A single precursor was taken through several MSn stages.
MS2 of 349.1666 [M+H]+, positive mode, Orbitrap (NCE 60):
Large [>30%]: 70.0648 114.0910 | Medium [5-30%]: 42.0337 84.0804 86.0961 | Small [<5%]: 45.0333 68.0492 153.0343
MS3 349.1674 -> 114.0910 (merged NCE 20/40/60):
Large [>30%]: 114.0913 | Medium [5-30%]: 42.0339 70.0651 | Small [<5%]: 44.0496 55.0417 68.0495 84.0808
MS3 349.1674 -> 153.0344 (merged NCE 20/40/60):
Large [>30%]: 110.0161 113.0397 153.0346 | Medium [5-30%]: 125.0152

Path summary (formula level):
C17H22FN4O3+ -(C11H10FN3O2)-> C6H12NO+
C17H22FN4O3+ -(C9H16N4O)-> C8H6FO2+
1. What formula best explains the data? C17H21FN4O3
2. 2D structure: COc1ccc(F)cc1C(=O)Nc1cnn(CCN2CCOCC2)c1
